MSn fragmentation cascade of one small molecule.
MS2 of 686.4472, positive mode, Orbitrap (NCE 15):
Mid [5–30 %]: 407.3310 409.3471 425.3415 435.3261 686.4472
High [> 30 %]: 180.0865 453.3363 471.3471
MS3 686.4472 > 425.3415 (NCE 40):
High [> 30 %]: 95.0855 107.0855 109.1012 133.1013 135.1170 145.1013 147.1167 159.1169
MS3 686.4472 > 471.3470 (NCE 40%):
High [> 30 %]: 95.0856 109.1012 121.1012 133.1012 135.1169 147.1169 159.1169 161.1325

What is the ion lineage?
C36H64NO11+ -(C7H19NO9)-> C29H45O2+
C36H64NO11+ -(C6H17NO7)-> C30H47O4+
- Which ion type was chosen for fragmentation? [M+NH4]+
- Empirical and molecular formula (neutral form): C36H60O11
- Identify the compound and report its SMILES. CC(CCC(O)C(C)(C)O)C1CCC2(C)C3CCC4C(C)(C(=O)OC5OC(CO)C(O)C(O)C5O)C(O)CC(O)C45CC35CCC12C
